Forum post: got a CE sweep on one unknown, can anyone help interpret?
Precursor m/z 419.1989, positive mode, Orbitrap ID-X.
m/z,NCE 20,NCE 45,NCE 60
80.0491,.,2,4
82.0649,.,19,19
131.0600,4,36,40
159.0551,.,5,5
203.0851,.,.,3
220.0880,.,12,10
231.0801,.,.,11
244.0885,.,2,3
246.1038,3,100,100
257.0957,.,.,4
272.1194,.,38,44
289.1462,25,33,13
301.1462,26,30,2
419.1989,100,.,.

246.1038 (C13H13FN3O+) becomes the base peak at high energy, while 419.1989 (C23H24FN6O+) holds that role at low energy.
What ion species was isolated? [M+H]+. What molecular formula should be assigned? C23H23FN6O. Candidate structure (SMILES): COc1ccc(-c2ncnc(N3CCN(Cc4nc5ccccc5[nH]4)CC3)c2F)cc1.
